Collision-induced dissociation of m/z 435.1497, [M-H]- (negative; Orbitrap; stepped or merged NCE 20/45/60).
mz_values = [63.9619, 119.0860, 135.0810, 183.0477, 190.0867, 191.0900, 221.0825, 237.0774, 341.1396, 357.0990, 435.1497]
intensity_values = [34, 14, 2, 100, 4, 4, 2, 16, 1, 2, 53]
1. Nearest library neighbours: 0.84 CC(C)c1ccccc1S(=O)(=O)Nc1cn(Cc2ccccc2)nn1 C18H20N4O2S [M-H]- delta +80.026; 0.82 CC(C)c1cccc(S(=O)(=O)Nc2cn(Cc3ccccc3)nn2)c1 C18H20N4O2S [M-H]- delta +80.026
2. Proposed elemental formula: C23H24N4O3S
3. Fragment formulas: 237.0774 C13H9N4O-, 183.0477 C9H11O2S-, 119.0860 C9H11-, 63.9619 O2S-
4. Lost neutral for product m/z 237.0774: C10H14O2S
5. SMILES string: COc1ccc2nc(-c3ccc(C)c(NS(=O)(=O)c4cc(C)c(C)cc4C)c3)cn2n1
